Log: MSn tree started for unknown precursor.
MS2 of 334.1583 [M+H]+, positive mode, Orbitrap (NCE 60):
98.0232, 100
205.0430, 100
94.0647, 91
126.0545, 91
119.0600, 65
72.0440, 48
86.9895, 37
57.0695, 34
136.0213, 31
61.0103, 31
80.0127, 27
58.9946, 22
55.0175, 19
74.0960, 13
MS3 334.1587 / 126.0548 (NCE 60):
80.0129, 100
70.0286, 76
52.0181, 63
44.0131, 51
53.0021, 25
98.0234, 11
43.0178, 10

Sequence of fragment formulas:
C17H24N3O2S+, minus C11H16N2S gives C6H8NO2+
formula: C17H23N3O2S
smiles: C(C)CCN1C(=O)C(CC(=O)NCC)SC1=Nc1ccccc1
